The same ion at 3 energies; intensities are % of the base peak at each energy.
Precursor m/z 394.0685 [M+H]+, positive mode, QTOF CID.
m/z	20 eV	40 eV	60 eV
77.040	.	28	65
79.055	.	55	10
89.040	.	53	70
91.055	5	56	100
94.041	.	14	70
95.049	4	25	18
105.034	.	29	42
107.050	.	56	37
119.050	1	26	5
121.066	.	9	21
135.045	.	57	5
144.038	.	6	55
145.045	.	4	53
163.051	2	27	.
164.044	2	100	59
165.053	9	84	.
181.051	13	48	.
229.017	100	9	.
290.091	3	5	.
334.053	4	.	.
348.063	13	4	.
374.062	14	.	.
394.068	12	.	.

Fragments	374.062 C14H14F2N3O5S+; 348.063 C13H13F3N3O3S+; 229.017 C9H9O5S+; 164.044 C5H5F3N3+; 105.034 C7H5O+
Formula	C14H14F3N3O5S
Smiles	COc1ccc(CC(=O)O)cc1S(=O)(=O)Nc1cn(C)nc1C(F)(F)F
